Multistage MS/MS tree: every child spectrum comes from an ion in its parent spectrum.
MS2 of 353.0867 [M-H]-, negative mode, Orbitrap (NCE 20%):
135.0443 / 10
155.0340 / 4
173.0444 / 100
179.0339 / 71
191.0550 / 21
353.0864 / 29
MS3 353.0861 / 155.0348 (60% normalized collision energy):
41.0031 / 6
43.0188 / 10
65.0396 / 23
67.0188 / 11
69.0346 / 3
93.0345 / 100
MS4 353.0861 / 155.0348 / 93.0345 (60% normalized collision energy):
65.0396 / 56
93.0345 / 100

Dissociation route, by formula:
C16H17O9-, minus C9H10O5 gives C7H7O4-, minus CH2O3 gives C6H5O-
FORMULA: C16H18O9
CLASS: Organic oxygen compounds > Organooxygen compounds > Alcohols and polyols
NP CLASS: Shikimates and Phenylpropanoids > Phenylpropanoids (C6-C3)
NAME: Cryptochlorogenic acid
SMILES: O=C(C=Cc1ccc(O)c(O)c1)OC1C(O)CC(O)(C(=O)O)CC1O
